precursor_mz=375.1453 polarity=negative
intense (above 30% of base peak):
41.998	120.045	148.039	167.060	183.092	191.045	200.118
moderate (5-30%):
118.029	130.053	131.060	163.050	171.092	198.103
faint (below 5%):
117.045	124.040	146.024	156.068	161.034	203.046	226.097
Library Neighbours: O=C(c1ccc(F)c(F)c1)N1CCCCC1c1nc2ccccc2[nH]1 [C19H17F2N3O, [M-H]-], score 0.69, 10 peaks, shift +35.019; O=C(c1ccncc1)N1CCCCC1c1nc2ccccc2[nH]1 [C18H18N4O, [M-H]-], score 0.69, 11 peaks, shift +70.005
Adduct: [M-H]-
Neutral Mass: 376.1535
Formula: C21H20N4O3
Fragments: 183.092 C12H11N2-; 148.039 C8H6NO2-; 41.998 CNO-
Groups: amide; lactam; benzene ring; piperidine; imidazole
Smiles: n1c(C2CCCCN2C(=O)c2ccc3c(c2)NC(=O)CO3)[nH]c2ccccc12
Instrument: Orbitrap ID-X
Collision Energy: NCE 60
